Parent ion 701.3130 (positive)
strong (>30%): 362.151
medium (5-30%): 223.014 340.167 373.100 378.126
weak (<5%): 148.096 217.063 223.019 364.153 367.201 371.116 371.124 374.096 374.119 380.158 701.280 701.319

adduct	[2M+Na]+
formula	C16H25N3O3S
fragments	362.151 C16H25N3NaO3S+, 223.014 C7H8N2NaO3S+
smiles	Cc1[nH]c(C(=O)N2CCCC2C2CCCC2)c(C)c1S(N)(=O)=O
instrument	Bruker timsTOF Pro 2
collision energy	20/40/60 eV combined
ccs	257.9
